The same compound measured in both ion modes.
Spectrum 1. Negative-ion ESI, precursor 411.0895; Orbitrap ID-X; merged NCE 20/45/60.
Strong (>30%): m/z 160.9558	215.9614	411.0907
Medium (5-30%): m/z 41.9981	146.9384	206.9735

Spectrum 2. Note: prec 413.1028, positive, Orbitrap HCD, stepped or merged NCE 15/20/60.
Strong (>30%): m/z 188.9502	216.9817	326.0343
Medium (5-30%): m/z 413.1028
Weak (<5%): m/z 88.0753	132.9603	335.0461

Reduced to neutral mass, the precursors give 412.0968 from 411.0895 as [M-H]-; 412.0955 from 413.1028 as [M+H]+.
FORMULA	C19H22Cl2N2O4
FRAGMENTS	from the [M+H]+ precursor, 326.0343 C15H14Cl2NO3+; 216.9817 C9H7Cl2O2+; 188.9502 C7H3Cl2O2+
SMILES	CCOc1c(Cl)cc(C(=O)NCC(c2ccco2)N2CCOCC2)cc1Cl
NAME	3,5-dichloro-4-ethoxy-N-[2-(furan-2-yl)-2-(morpholin-4-yl)ethyl]benzamide
